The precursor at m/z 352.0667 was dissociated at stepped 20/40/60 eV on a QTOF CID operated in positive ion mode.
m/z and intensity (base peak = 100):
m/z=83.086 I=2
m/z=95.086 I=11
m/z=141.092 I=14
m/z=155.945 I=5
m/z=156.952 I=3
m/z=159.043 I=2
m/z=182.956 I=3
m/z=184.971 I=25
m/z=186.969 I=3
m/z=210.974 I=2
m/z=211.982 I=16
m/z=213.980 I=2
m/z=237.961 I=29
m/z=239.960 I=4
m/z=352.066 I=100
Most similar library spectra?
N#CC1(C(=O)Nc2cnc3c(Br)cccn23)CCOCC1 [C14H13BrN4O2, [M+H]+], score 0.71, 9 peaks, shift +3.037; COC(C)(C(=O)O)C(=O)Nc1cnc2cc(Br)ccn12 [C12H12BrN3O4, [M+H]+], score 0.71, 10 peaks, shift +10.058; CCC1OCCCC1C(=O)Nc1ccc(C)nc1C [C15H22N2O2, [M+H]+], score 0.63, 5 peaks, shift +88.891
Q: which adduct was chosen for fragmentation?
[M+H]+
Neutral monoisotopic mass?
351.0582
Formula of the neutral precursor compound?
C15H18BrN3O2
rdbe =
8
Structural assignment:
CCC1CC(C(=O)Nc2cnc3c(Br)cccn23)CCO1
